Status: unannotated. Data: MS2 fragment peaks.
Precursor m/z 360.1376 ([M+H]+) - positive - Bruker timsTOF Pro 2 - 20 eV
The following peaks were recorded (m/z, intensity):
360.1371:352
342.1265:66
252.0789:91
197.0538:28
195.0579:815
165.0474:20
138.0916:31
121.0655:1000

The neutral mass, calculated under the [M+H]+ assumption, is 360.1376 - 1.0073 = 359.1303 Da.
78 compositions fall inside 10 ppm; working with C20H22ClNO3 (+4.2 ppm; RDBE 10).
Which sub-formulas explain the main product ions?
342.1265 C20H21ClNO2+, loss of water (H2O)
252.0789 C13H15ClNO2+, loss of C7H8O
195.0579 C11H12ClO+, loss of C9H11NO2
138.0916 C8H12NO+, loss of C12H11ClO2
121.0655 C8H9O+, loss of C12H14ClNO2
Structural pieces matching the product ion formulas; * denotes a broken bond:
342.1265 *CCC(CC*)(C(=O)N1CCCc2occc2C1)c1ccc(Cl)cc1
195.0579 *C1(c2ccc(Cl)cc2)CCOCC1
138.0916 *N1CCCc2occc2C1
121.0655 *CCCc1occc1C*
Everything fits O=C(N1CCCc2occc2C1)C1(c2ccc(Cl)cc2)CCOCC1, a C20H22ClNO3 molecule.
